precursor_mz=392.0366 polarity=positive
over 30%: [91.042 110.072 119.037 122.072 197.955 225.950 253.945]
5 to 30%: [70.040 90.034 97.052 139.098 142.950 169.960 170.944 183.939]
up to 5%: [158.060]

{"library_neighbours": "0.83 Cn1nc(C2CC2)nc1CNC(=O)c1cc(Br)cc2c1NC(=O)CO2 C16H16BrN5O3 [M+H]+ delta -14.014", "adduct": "[M+H]+", "formula": "C15H14BrN5O3", "precursor_ion": "C15H15BrN5O3+", "fragments": "225.950 C8H5BrNO2+, 197.955 C7H5BrNO+, 122.072 C6H8N3+, 119.037 C5H3N4+, 110.072 C5H8N3+", "rdbe": "11", "smiles": "O=C(NCc1nncn1C1CC1)c1cc(Br)cc2c1NC(=O)CO2", "instrument": "Bruker timsTOF Pro 2", "collision_energy": "60 eV"}
